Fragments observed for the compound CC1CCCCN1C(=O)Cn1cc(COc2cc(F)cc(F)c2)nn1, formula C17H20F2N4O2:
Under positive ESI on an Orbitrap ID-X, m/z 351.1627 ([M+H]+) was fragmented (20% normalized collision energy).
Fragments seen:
Intense, above 30% of base peak: 98.0964 [C6H12N+], 126.0914 [C7H12NO+], 140.1070 [C8H14NO+], 193.1337 | Moderate, 5-30%: 112.1121 [C7H14N+], 167.0305, 323.1571, 351.1627 [C17H21F2N4O2+] | Faint, below 5%: 55.0543 [C4H7+]
